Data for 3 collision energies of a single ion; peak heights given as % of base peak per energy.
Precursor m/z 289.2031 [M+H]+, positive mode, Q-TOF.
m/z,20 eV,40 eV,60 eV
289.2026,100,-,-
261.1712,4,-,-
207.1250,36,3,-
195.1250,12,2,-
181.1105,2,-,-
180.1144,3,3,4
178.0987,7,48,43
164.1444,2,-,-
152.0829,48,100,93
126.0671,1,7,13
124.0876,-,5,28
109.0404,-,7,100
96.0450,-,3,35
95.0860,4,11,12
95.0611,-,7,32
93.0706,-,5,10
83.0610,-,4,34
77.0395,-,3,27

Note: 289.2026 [C16H25N4O+] is the top peak at low CE, replaced by 109.0404 [C5H5N2O+] once the energy is high.
Question: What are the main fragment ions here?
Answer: 207.1250 C10H15N4O+; 195.1250 C9H15N4O+; 178.0987 C9H12N3O+; 152.0829 C7H10N3O+; 126.0671 C5H8N3O+; 124.0876 C6H10N3+; 109.0404 C5H5N2O+; 95.0860 C7H11+
Question: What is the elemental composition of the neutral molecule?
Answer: C16H24N4O
Question: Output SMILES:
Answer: C=CC1(CN2CCN(c3nccc(OC)n3)CC2)CCC1
